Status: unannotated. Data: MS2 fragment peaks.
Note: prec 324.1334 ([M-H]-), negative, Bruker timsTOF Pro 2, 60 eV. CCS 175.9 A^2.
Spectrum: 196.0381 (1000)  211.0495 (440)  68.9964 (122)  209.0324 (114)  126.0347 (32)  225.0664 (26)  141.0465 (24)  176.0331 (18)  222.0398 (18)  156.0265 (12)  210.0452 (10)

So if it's [M-H]-, the molecule itself is 324.1334 + 1.0073 = 325.1407 Da.
With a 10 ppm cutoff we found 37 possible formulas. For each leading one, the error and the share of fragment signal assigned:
C12H24ClN3O5 +0.7 ppm, 95%
C11H24N3O6P +1.2 ppm, 95%
C16H18F3N3O +1.5 ppm, 99%
C14H15N9O +2.2 ppm, 92%
C10H20FN5O6 +2.8 ppm, 95%
Looks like C16H18F3N3O is the answer: fragments fit, +1.5 ppm, RDBE 8.
Assign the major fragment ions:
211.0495 C10H6F3N2-, loss of C6H11NO
209.0324 C10H4F3N2-, loss of C6H13NO
196.0381 C10H5F3N-, loss of C6H12N2O
126.0347 C9H4N-, loss of C7H13F3N2O
68.9964 CF3-, loss of C15H17N3O
It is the C16H18F3N3O compound drawn as CC(C)(C)NC(=O)CNc1cc(C(F)(F)F)nc2ccccc12.
